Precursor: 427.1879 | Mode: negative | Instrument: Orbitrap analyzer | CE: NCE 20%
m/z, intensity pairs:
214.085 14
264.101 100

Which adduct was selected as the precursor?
[M+HCOO]-
Candidate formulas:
C22H32ClFS (-0.1 ppm), C13H28FN6O4P (+0.9 ppm), C22H26N2O4 (+1.2 ppm); 33 CHNOPSFCl formulas within 5 ppm
Provide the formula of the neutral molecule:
C22H26N2O4
Functional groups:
ester, amide, methoxy, benzene ring
SMILES:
COC(=O)CCCNC(=O)C(Cc1ccccc1)NC(=O)c1ccc(C)cc1
